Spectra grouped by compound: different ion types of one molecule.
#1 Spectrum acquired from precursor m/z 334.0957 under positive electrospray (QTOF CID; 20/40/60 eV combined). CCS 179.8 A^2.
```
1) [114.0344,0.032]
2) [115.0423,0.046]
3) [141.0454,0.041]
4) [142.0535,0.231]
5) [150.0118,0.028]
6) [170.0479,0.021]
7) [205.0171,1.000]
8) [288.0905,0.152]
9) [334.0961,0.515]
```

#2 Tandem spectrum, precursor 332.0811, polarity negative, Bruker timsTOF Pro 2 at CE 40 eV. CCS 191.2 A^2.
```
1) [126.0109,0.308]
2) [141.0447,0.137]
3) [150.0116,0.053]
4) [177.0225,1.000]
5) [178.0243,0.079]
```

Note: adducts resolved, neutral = 333.0884 from 334.0957 as [M+H]+, 333.0884 from 332.0811 as [M-H]-.
formula: C16H16ClN3O3
fragments: from the [M+H]+ precursor, 288.0905 C15H15ClN3O+; 205.0171 C10H6ClN2O+; 141.0454 C9H5N2+
smiles: CC1(C(=O)O)CCN(C(=O)c2ccn(-c3cccc(Cl)c3)n2)C1
